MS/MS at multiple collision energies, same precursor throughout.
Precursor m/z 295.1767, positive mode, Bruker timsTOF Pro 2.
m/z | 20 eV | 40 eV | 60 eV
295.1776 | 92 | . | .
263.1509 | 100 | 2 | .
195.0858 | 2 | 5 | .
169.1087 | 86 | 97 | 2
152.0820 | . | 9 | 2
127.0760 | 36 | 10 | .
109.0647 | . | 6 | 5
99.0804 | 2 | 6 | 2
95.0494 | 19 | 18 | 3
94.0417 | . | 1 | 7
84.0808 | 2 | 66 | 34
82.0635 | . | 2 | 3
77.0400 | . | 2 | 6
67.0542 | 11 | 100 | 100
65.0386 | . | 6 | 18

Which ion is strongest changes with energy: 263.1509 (C13H19N4O2+) at the low end, 67.0542 (C5H7+) at the high end.
adduct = [M+H]+
fragments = 263.1509 C13H19N4O2+; 169.1087 C7H13N4O+; 127.0760 C7H11O2+; 95.0494 C6H7O+; 84.0808 C5H10N+; 67.0542 C5H7+; 65.0386 C5H5+
formula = C14H22N4O3
smiles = COC1CCC(C(=O)N2CCC(n3cn[nH]c3=O)CC2)C1
